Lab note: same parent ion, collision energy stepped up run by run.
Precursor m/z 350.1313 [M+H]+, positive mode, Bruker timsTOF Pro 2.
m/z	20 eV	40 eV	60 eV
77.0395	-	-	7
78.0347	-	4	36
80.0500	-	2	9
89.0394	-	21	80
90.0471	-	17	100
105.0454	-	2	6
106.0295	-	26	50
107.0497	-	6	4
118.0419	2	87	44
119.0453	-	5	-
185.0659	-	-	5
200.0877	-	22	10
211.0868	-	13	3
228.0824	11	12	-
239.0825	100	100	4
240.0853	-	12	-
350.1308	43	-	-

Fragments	239.0825 C14H11N2O2+; 228.0824 C14H11FNO+; 211.0868 C13H11N2O+; 200.0877 C13H11FN+
Formula	C20H16FN3O2
Smiles	O=C(NCc1ccc(C(=O)Nc2ccc(F)cc2)cc1)c1ccncc1
